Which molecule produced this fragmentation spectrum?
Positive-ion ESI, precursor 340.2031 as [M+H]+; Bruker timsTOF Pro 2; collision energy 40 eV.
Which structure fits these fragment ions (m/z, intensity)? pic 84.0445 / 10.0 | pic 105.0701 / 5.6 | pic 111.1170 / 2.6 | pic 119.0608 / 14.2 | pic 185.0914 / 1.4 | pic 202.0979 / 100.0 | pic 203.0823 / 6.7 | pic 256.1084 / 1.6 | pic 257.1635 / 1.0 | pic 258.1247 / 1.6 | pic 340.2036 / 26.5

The [M+H]+ assignment implies a neutral mass of 340.2031 - 1.0073 = 339.1958 Da.
Q: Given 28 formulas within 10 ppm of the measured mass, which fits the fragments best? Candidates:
C13H25N9S +1.4 ppm, 91%
C20H25N3O2 +3.4 ppm, 98%
C15H26ClN7 +5.9 ppm, 91%
C13H22FN9O +7.9 ppm, 93%
The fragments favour C20H25N3O2 (+3.4 ppm; RDBE 10).
Here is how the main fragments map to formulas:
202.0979 C11H12N3O+, loss of C9H14O
105.0701 C8H9+, loss of C12H17N3O2
84.0445 C4H6NO+, loss of C16H20N2O
Final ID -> Cc1cc(=O)[nH]c(-c2ccc(NC(=O)C3CCCCC3(C)C)cc2)n1 | C20H25N3O2
